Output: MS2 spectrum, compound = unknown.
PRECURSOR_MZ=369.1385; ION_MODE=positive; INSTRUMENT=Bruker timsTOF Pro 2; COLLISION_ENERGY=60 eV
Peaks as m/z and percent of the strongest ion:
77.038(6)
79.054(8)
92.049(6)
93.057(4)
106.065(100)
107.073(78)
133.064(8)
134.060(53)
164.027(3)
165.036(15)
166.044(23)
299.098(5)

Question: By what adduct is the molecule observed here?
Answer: [M+H]+
Question: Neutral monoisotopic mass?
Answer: 368.1307
Question: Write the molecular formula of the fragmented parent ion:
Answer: C19H21N4O2S+
Question: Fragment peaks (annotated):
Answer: 299.098 C15H15N4OS+; 166.044 C7H8N3S+; 134.060 C8H8NO+; 107.073 C7H9N+; 106.065 C7H8N+; 93.057 C6H7N+; 92.049 C6H6N+; 77.038 C6H5+
Question: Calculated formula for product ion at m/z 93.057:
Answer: C6H7N+
Question: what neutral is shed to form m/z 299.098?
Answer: C4H6O
Question: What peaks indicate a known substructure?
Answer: 77.038 = phenyl
Question: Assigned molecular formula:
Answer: C19H20N4O2S
Question: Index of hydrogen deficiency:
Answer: 12
Question: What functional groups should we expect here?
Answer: amide; benzene ring; pyridine; thiazole
Question: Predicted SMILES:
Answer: CCCC(=O)Nc1nc2ccc(NC(=O)Cc3cnccc3C)cc2s1
